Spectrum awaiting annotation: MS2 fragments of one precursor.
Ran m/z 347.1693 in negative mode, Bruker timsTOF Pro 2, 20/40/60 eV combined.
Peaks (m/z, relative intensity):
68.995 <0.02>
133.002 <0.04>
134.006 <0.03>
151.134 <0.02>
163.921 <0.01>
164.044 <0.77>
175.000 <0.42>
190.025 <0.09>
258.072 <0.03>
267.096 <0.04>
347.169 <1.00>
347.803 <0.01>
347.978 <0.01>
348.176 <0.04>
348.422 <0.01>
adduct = [M-H]-
neutral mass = 348.1773
formula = C15H23F3N4O2
rdbe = 5
smiles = C1CCN(C(=O)Nc2cn(C)nc2C(F)(F)F)C1(CO)CC(C)C
